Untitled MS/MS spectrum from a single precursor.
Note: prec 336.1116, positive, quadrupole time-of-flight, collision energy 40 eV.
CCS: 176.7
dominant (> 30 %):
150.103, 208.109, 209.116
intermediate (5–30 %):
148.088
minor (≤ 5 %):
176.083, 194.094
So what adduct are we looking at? [M+H]+. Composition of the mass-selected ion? C16H19ClN3O3+. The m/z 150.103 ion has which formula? C8H12N3+. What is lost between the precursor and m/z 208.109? C6H5ClO. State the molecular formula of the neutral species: C16H18ClN3O3. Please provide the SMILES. COC(=O)C1CCn2c(nnc2C(C)Oc2cccc(Cl)c2)C1.
